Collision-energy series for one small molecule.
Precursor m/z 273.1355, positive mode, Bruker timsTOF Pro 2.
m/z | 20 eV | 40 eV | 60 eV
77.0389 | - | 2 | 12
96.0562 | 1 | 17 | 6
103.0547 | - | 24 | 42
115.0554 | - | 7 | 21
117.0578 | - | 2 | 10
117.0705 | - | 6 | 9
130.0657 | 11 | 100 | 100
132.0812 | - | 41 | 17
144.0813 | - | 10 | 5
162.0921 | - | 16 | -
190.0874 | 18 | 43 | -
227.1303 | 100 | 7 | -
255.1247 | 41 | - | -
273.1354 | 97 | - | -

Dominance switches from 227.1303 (C13H15N4+) to 130.0657 (C9H8N+) across the collision energy range.
1. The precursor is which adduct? [M+H]+
2. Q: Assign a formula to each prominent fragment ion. 255.1247 C14H15N4O+; 227.1303 C13H15N4+; 190.0874 C11H12NO2+; 162.0921 C10H12NO+; 132.0812 C9H10N+; 130.0657 C9H8N+; 115.0554 C9H7+; 103.0547 C8H7+
3. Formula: C14H16N4O2
4. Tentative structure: Cc1n[nH]c(CN2Cc3ccccc3C(C(=O)O)C2)n1
